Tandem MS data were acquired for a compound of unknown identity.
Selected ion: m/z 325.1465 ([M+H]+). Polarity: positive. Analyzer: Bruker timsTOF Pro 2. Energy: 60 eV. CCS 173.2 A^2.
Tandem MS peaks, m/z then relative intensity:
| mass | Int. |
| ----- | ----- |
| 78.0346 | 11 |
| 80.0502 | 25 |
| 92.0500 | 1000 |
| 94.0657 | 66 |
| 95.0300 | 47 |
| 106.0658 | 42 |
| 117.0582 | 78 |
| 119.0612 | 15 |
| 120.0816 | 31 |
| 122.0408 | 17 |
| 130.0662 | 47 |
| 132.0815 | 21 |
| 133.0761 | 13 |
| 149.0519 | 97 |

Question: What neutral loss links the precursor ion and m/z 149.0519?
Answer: C10H12N2O
Question: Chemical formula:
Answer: C18H17FN4O
Question: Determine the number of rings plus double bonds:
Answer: 12
Question: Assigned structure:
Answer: Fc1ccc(-c2noc(CN(Cc3cccnc3)C3CC3)n2)cc1
